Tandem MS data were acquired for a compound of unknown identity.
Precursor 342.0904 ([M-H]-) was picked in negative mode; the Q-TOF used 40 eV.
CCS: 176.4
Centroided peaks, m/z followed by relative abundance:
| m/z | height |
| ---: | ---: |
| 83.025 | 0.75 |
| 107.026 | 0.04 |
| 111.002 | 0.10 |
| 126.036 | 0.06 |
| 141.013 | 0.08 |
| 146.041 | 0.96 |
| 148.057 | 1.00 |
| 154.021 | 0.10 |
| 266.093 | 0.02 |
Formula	C15H16F3N3OS
Smiles	CC(=O)Nc1nc(CNc2ccccc2CCC(F)(F)F)cs1
